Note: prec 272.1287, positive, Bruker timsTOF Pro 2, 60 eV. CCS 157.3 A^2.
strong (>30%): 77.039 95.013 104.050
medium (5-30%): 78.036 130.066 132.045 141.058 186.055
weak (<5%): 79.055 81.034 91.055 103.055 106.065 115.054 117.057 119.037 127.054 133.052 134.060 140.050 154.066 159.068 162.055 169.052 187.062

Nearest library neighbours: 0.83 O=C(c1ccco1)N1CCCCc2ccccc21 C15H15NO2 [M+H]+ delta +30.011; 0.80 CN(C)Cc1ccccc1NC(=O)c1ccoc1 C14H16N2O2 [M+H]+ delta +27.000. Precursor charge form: [M+H]+. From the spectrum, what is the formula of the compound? C16H17NO3. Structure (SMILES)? COc1cccc2c1CCCCN2C(=O)c1ccco1.
